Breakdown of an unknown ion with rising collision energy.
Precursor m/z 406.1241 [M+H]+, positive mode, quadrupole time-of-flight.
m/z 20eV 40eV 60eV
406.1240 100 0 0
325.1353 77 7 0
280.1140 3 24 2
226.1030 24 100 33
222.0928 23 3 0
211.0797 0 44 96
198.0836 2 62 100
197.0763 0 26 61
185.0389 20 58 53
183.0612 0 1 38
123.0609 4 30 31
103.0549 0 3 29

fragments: 325.1353 C19H18FN2O2+, 280.1140 C18H15FNO+, 222.0928 C12H13FNO2+, 123.0609 C8H8F+
formula: C19H20FN3O4S
smiles: NS(=O)(=O)c1cccc(N2CC(C(=O)NCCc3ccc(F)cc3)CC2=O)c1
